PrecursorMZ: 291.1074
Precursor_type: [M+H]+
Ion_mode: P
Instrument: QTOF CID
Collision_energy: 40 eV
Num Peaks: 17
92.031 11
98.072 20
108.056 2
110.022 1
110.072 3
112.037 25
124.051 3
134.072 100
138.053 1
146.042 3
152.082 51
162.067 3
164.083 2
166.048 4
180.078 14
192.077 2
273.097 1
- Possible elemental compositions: C12H18O8 (-0.2 ppm), C7H19ClN4O6 (+2.8 ppm), C11H13F3N4O2 (+3.7 ppm), C11H16F2N4OS (-4.0 ppm), C14H20F2S2 (+9.2 ppm); 36 CHNOPSFCl formulas within 10 ppm
- Neutral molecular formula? C11H13F3N4O2
- Best-matching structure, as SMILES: Cc1cc(NC(=O)C2CC(=O)N(CC(F)(F)F)C2)[nH]n1
